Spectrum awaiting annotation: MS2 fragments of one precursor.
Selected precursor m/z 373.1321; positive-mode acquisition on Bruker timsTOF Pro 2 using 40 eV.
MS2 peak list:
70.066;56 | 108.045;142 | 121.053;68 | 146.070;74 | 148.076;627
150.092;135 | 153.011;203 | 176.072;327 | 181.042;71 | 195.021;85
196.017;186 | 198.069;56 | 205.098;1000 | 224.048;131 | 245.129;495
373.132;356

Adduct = [M+H]+
Precursor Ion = C20H22ClN2O3+
Formula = C20H21ClN2O3
Rdbe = 11
Smiles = O1CCC(C(=O)N2CCC(Oc3ccccc3Cl)C2)C1c1cccnc1
